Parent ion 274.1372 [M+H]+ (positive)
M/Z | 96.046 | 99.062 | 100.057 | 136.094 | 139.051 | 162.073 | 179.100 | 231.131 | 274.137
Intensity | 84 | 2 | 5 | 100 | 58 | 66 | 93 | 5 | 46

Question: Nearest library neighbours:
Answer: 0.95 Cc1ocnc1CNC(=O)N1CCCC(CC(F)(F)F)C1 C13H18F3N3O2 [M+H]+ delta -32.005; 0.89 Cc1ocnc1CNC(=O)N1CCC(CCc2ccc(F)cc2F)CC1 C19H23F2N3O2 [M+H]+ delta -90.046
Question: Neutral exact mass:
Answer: 273.1289
Question: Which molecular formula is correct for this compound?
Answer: C12H17F2N3O2
Question: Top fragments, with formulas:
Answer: 179.100 C7H13F2N2O+; 162.073 C7H10F2NO+; 136.094 C6H12F2N+
Question: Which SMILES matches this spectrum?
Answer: c1(C)ocnc1CNC(=O)N1CCC(C(F)F)CC1
Question: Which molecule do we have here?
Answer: 4-(difluoromethyl)-N-[(5-methyl-1,3-oxazol-4-yl)methyl]piperidine-1-carboxamide
Question: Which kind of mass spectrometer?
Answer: Bruker timsTOF Pro 2
Question: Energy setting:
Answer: 20 eV
